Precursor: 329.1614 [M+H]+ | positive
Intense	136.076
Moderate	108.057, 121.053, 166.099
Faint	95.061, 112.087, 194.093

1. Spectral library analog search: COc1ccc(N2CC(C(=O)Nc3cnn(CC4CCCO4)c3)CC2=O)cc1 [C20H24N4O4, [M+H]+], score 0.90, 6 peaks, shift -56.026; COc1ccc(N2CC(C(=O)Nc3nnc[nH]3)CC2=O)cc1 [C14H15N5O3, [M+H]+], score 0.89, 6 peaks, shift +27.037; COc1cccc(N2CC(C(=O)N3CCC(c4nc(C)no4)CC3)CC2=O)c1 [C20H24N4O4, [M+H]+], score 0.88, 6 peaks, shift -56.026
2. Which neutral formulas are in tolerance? C10H20N10OS (-0.3 ppm), C17H20N4O3 (+1.8 ppm), C15H17FN8 (-5.8 ppm), C17H20F4N2 (-6.5 ppm), C15H30Cl2O3 (-9.4 ppm); 45 CHNOPSFCl formulas within 10 ppm
3. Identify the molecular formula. C17H20N4O3
4. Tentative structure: COc1ccc(N2CC(C(=O)Nc3c(C)n[nH]c3C)CC2=O)cc1
5. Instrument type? Bruker timsTOF Pro 2
6. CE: 40 eV
7. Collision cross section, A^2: 183.8
